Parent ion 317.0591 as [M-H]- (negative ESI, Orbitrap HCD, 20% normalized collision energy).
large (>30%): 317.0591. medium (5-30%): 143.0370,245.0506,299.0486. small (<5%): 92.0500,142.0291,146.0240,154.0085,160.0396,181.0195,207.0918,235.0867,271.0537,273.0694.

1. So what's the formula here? C15H14N2O4S
2. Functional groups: amide; aniline nitrogen; sulfonamide; benzene ring
3. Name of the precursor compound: Belinostat
4. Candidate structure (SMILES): O=C(C=Cc1cccc(S(=O)(=O)Nc2ccccc2)c1)NO
